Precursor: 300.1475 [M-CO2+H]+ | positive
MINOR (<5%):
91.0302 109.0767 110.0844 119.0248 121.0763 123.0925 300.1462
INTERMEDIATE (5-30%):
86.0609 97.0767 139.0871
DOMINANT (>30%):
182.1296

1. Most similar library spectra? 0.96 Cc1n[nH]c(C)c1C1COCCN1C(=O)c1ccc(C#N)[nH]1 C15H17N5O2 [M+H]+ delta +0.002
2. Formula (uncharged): C13H21N5O4S
3. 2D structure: C(=O)(c1cnn(C)c1)N1CCN(S(=O)(=O)N2CCOCC2)CC1
4. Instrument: Bruker timsTOF Pro 2
5. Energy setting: stepped 20/40/60 eV
6. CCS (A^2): 177.6
